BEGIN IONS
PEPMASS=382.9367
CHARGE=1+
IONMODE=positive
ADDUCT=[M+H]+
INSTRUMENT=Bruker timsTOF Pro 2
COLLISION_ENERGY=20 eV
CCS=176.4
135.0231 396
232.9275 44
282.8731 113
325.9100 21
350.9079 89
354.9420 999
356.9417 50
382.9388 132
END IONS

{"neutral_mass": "381.9293", "formula": "C10H11BrN2O5S2", "neutral_losses": "CO (carbon monoxide) to 354.9420; CH4O (methanol) to 350.9079", "groups": "ester; lactam; methoxy; sulfonamide; piperazine; thiophene; aryl bromide", "smiles": "COC(=O)c1cc(Br)c(S(=O)(=O)N2CCNC(=O)C2)s1", "name": "methyl 4-bromo-5-[(3-oxopiperazin-1-yl)sulfonyl]thiophene-2-carboxylate"}
